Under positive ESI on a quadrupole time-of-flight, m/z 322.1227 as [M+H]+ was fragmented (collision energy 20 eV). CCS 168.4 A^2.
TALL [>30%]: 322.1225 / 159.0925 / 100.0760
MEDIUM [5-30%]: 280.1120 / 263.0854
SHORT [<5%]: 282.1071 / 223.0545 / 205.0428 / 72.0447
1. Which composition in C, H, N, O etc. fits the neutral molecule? C15H19N3O3S
2. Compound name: N-(3-{[1-(2-methylphenyl)-1H-imidazol-2-yl]sulfonyl}propyl)acetamide
3. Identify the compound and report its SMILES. CC(=O)NCCCS(=O)(=O)c1nccn1-c1ccccc1C
